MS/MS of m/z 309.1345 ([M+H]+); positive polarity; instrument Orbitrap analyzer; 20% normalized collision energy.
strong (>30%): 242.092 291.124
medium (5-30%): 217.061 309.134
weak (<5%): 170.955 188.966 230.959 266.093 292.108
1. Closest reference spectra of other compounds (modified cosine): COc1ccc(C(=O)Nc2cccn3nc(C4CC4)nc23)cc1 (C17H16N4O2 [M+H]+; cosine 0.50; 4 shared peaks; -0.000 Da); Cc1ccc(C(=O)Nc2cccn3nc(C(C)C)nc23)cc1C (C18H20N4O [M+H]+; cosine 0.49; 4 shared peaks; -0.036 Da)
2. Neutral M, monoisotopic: 308.1273
3. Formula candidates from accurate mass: C17H16N4O2 (-0.3 ppm), C8H18FN8O2P (-0.7 ppm), C12H17ClN8 (+2.4 ppm); 20 CHNOPSFCl formulas within 5 ppm
4. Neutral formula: C17H16N4O2
5. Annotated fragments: 292.108 C17H14N3O2+, 291.124 C17H15N4O+, 242.092 C13H12N3O2+
6. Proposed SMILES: O=C(NCCn1cccc1)c1[nH]nc2c1COc1ccccc1-2
